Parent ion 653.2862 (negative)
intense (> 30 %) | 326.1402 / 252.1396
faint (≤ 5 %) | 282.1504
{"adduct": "[2M-H]-", "formula": "C19H21NO4", "precursor_ion": "C38H41N2O8-", "fragments": "326.1402 C19H20NO4-; 252.1396 C17H18NO-", "rdbe": "10", "smiles": "C1(c2cncc(-c3cc(C)c(OC)cc3C)c2)OCCC1C(=O)O", "instrument": "Bruker timsTOF Pro 2", "collision_energy": "40 eV", "ccs": "244.6"}
